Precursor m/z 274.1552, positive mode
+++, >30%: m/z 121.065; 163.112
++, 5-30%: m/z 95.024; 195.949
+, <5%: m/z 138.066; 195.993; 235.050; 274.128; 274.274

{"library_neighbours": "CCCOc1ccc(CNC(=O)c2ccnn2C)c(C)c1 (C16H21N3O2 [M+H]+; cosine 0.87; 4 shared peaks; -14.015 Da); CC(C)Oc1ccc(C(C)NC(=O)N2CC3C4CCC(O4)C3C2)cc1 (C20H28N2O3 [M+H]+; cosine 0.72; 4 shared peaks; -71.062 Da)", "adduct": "[M+H]+", "neutral_mass": "273.1477", "candidate_formulas": "C15H19N3O2 (+0.7 ppm), C10H22F3N3S (-2.7 ppm), C12H20FN3O3 (-3.5 ppm), C10H20ClN7 (+3.9 ppm); 7 CHNOPSFCl formulas within 5 ppm", "formula": "C15H19N3O2", "fragments": "163.112 C11H15O+, 138.066 C6H8N3O+, 121.065 C8H9O+, 95.024 C4H3N2O+", "smiles": "CC(C)Oc1ccc(C(C)NC(=O)c2cn[nH]c2)cc1", "instrument": "Orbitrap ID-X", "collision_energy": "NCE 15"}
